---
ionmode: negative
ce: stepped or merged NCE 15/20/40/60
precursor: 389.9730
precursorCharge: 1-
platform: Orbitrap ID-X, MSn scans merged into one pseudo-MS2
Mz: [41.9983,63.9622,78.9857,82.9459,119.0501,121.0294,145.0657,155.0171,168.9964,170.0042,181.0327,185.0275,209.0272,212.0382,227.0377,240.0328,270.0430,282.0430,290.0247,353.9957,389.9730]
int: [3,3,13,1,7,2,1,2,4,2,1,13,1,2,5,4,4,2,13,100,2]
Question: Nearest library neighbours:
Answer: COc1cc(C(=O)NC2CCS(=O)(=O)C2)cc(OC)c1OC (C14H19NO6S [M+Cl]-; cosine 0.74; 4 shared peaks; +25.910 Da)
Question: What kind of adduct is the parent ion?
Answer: [M+Cl]-
Question: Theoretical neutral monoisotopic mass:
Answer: 355.0048
Question: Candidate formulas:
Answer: C12H15Cl2NO5S (-3.4 ppm), C11H12ClFNO7P (+3.4 ppm), C10H8ClF2N3O7 (+4.8 ppm); 64 CHNOPSFCl formulas within 5 ppm
Question: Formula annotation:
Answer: C12H15Cl2NO5S
Question: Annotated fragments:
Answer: 353.9957 C12H14Cl2NO5S-; 290.0247 C11H13ClNO4S-; 185.0275 C8H9O3S-; 119.0501 C8H7O-; 78.9857 CH3O2S-
Question: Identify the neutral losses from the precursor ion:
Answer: ClH (hydrogen chloride) to 353.9957
Question: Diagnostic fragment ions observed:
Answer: 41.9983 = cyanate
Question: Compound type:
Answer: Benzene and substituted derivatives / Benzenesulfonyl compounds
Question: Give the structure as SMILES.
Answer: CS(=O)(=O)c1ccc(C(O)C(CO)NC(=O)C(Cl)Cl)cc1
Question: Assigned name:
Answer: thiamphenicol
